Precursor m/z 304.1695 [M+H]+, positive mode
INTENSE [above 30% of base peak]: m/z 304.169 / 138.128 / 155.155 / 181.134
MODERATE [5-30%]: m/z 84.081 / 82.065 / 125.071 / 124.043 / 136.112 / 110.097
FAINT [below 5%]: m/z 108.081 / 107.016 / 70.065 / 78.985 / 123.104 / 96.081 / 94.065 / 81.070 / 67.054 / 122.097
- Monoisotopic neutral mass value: 303.1617
- Elemental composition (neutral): C13H25N3O3S
- Assign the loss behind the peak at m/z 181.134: C3H9NO2S
- Rings/DBs: 3
- Top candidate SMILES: C=C(C)CN1CCC(NC(=O)NCCS(C)(=O)=O)CC1
- MS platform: Bruker timsTOF Pro 2
- Collision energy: stepped 20/40/60 eV
- Collision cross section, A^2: 164.6
